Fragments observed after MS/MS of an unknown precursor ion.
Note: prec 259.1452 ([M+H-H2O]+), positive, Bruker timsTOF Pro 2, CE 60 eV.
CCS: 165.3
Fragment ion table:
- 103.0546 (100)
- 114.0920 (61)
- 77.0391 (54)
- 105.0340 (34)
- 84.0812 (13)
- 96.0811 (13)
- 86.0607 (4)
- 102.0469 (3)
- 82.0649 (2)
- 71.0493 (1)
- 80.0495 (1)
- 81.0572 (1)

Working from [M+H-H2O]+: M = 259.1452 + 17.0033 = 276.1485 Da.
The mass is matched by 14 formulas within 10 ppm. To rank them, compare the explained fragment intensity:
C15H20N2O3 +4.0 ppm, 99%
C9H21N6O2P +7.7 ppm, 99%
C8H17FN8O2 +9.6 ppm, 99%
C8H20N8OS +1.5 ppm, 64%
C10H18F2N6O -9.2 ppm, 64%
Fragment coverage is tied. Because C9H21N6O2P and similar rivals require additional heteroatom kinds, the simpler C15H20N2O3 is chosen (+4.0 ppm; RDBE 7).
Given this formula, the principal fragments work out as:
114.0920 C6H12NO+, loss of C9H7NO
105.0340 C7H5O+, loss of C8H14N2O
103.0546 C8H7+, loss of C7H12N2O2
84.0812 C5H10N+, loss of C10H9NO2
77.0391 C6H5+, loss of C9H14N2O2; phenyl
Match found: C15H20N2O3 / C1CC(=O)NC1C(=O)NCC(C)Oc1ccccc1C
